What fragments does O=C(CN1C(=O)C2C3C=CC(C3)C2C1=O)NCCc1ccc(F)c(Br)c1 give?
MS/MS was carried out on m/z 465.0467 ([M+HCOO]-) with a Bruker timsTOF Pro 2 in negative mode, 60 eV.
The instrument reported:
over 30% | 110.025 78.919 96.009
5 to 30% | 119.050 202.050 128.992 153.031 109.041
CCS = 198.5
